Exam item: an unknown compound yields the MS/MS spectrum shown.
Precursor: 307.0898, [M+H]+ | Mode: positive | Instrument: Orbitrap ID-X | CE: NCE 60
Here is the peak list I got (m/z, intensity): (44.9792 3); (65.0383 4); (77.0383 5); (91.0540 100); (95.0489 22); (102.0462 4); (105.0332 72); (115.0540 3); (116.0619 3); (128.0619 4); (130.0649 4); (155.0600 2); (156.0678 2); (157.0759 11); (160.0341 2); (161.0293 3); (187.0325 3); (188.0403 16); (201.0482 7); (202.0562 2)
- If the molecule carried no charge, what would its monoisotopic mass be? 306.0827
- How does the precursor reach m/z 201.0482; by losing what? C7H6O
- Assigned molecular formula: C18H14N2OS
- Predicted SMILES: O=C(CSc1ccc(-c2ccccc2)nn1)c1ccccc1
